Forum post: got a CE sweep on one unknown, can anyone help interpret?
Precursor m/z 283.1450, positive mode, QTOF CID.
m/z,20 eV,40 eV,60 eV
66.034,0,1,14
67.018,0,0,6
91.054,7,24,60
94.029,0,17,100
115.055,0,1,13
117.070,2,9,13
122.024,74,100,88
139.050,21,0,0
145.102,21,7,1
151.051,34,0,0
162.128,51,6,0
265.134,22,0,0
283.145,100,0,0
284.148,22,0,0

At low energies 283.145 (C17H19N2O2+) dominates the spectrum; 94.029 (C5H4NO+) does so at high energies.
- What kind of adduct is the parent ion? [M+H]+
- What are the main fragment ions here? 265.134 C17H17N2O+, 162.128 C11H16N+, 151.051 C7H7N2O2+, 145.102 C11H13+, 139.050 C6H7N2O2+, 122.024 C6H4NO2+, 117.070 C9H9+, 115.055 C9H7+
- Assigned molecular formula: C17H18N2O2
- Propose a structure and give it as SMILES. O=C(c1cccnc1O)N1CCCC1Cc1ccccc1
